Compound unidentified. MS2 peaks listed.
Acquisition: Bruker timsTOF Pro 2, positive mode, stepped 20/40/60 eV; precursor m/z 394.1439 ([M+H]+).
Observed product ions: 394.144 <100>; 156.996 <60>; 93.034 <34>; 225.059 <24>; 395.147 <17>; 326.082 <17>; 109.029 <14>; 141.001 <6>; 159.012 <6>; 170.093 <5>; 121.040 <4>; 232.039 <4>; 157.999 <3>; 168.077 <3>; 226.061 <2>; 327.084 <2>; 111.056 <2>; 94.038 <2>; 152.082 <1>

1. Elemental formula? C18H23N3O5S
2. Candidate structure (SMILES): Cc1nnc(C2CN(S(=O)(=O)c3ccc(OC4CCCC4)cc3)CCO2)o1
3. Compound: 4-[4-(cyclopentyloxy)benzenesulfonyl]-2-(5-methyl-1,3,4-oxadiazol-2-yl)morpholine
